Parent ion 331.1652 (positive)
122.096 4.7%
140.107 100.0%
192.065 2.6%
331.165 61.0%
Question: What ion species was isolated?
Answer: [M+H]+
Question: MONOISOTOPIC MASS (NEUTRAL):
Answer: 330.1580
Question: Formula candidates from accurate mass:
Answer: C18H22N2O4 (-0.1 ppm), C16H24F2N2OS (+0.6 ppm), C13H25F3N2O2S (-2.9 ppm), C21H21F3 (-4.9 ppm); 23 CHNOPSFCl formulas within 5 ppm
Question: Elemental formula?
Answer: C18H22N2O4
Question: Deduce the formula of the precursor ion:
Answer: C18H23N2O4+
Question: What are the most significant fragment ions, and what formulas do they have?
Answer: 140.107 C8H14NO+, 122.096 C8H12N+
Question: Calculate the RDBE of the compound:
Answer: 9
Question: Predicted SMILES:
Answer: COC(=O)c1cc2cc(NC(=O)CCC3CCNCC3)ccc2o1
Question: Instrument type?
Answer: Orbitrap ID-X
Question: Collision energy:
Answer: NCE 20%
